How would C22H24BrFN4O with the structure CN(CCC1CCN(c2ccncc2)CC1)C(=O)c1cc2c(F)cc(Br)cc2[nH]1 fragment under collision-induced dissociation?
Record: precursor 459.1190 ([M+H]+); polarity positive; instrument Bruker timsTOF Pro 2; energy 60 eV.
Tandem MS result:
95.0609 : 11% <C5H7N2+>, 107.0605 : 9% <C6H7N2+>, 121.0766 : 5%, 126.1279 : 19% <C8H16N+>, 133.0746 : 4% <C8H9N2+>, 161.1085 : 5%, 189.1393 : 38%, 220.1814 : 100%
